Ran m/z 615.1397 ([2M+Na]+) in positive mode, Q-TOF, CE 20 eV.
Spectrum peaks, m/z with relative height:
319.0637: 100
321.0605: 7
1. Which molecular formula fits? C12H13FN4O2S
